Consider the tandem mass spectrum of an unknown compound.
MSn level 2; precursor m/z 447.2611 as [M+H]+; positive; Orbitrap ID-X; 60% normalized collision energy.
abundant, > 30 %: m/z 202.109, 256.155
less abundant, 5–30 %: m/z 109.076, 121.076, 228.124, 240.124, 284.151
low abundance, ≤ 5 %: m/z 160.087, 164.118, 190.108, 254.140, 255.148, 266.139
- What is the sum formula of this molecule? C24H30N8O
- Enter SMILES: Cc1cc(C)n(-c2ccnc(N3CCC(C(=O)N4CCN(c5ccccn5)CC4)CC3)n2)n1
